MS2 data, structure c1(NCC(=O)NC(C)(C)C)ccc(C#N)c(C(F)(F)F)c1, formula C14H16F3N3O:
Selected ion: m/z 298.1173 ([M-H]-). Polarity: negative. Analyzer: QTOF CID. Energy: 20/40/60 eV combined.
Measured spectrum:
# Abundant (30-100%)
170.0224 [C8H3F3N-] / 298.1174 [C14H15F3N3O-]
# Less abundant (5-30%)
130.0102 [C8HFN-] / 150.0163 [C8H2F2N-] / 179.0424 [C9H5F2N2-] / 185.0332 [C8H4F3N2-] / 199.0491 [C9H6F3N2-] / 225.0284 [C10H4F3N2O-]
# Low abundance (0-5%)
132.0259 [C8H3FN-] / 139.0304 [C9H3N2-] / 152.0318 [C8H4F2N-] / 159.0365 [C9H4FN2-]
Ion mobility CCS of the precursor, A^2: 169.6
